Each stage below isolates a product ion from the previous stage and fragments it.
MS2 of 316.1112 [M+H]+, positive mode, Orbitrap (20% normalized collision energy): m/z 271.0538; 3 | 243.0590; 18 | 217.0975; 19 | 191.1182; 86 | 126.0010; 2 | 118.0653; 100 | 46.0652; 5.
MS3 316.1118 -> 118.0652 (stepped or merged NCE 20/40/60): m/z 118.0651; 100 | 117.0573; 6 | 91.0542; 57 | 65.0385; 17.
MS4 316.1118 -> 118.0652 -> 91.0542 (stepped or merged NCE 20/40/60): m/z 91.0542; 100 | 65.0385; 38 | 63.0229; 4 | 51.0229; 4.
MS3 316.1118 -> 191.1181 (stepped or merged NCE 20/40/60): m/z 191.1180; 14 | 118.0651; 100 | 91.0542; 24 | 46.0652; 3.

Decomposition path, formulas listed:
C16H18N3O2S+ -(C8H10N2O2S)-> C8H8N+ -(CHN)-> C7H7+
C16H18N3O2S+ -(C5H3NOS)-> C11H15N2O+
1. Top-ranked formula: C16H17N3O2S
2. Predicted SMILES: CCNC(=O)C1Cc2ccccc2N1C(=O)Nc1cccs1
